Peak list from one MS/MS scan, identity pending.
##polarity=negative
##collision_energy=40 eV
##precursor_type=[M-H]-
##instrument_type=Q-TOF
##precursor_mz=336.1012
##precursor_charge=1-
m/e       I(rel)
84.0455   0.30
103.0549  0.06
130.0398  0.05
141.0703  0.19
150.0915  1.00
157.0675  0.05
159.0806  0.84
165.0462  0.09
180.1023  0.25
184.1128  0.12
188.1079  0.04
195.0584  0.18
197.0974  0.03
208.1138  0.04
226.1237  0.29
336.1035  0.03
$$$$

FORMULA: C17H20ClNO4
SMILES: O=C(NCC1(c2ccccc2Cl)CCOCC1)C1(C(=O)O)CC1
